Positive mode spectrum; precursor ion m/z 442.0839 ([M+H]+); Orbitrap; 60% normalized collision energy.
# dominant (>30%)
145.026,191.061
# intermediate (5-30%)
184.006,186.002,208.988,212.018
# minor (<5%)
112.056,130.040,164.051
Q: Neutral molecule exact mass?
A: 441.0770
Q: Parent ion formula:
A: C19H16F4N3O3S+
Q: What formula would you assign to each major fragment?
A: 208.988 C7H4F3O2S+; 191.061 C10H8FN2O+; 145.026 C7H4F3+
Q: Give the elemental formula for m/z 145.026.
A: C7H4F3+
Q: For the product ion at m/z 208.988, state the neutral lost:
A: C12H12FN3O
Q: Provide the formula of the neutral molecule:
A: C19H15F4N3O3S
Q: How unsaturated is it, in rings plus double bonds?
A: 12
Q: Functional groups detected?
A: sulfonamide; benzene ring; trifluoromethyl; aryl fluoride
Q: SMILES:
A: O=S(=O)(NCCOc1ccc(-c2ccc(F)cc2)nn1)c1ccccc1C(F)(F)F
